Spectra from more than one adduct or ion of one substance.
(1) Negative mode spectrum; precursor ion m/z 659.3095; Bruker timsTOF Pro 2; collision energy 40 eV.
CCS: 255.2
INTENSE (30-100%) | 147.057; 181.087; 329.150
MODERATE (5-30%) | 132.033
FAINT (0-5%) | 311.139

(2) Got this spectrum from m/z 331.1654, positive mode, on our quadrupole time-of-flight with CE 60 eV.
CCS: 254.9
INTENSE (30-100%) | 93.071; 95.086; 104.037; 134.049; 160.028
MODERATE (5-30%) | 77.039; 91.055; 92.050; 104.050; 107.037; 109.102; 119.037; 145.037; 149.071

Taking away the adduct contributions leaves 330.1584 from 659.3095 as [2M-H]-; 330.1581 from 331.1654 as [M+H]+.
FORMULA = C18H22N2O4
FRAGMENTS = from the [M+H]+ precursor, 160.028 C8H4N2O2+, 134.049 C7H6N2O+, 104.037 C6H4N2+, 95.086 C7H11+, 93.071 C7H9+
SMILES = COc1ccc(C#N)cc1NC(=O)CC1(C(=O)O)CCCCCC1
